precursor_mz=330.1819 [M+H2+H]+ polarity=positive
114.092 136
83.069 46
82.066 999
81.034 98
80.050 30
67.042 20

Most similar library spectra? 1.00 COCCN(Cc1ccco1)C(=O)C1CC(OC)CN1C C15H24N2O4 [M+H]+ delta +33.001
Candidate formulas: C9H23FN7O3P (+1.7 ppm), C18H21N3O3 (+2.1 ppm), C12H23F2N3O5 (-4.9 ppm); 36 CHNOPSFCl formulas within 10 ppm
Formula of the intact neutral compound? C18H21N3O3
Proposed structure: O=C(NC1CCC(O)CC1)c1ncccc1OCc1ccncc1
Instrument: Bruker timsTOF Pro 2
CE: 60 eV
CCS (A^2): 176.2
